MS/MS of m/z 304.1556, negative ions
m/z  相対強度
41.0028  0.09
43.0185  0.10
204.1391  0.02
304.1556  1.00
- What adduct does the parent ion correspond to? [M-H]-
- Possible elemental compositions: C17H23NO4 (+0.6 ppm), C10H20F5N5 (-3.3 ppm), C12H24ClN5O2 (+3.4 ppm); 9 CHNOPSFCl formulas within 5 ppm
- Proposed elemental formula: C17H23NO4
- Give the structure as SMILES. CCCN(Cc1ccc(C)cc1)C(=O)C1CCC(C(=O)O)O1
- Instrument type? Orbitrap ID-X
- Energy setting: NCE 20/60 merged
